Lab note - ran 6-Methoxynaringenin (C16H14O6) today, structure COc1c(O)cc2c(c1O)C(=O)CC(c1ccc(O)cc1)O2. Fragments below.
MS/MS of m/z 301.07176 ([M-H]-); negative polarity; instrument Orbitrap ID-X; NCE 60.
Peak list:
[65.00269, 0.071] [82.00540, 0.135] [95.01321, 0.054](C5H3O2-) [110.00029, 1.000](C5H2O3-) [119.04959, 0.304](C8H7O-) [123.00813, 0.066](C6H3O3-) [124.01591, 0.125](C6H4O3-) [137.99512, 0.158](C6H2O4-) [139.00295, 0.242](C6H3O4-) [152.01068, 0.053](C7H4O4-) [165.98994, 0.401](C7H2O5-) [166.99781, 0.157](C7H3O5-)
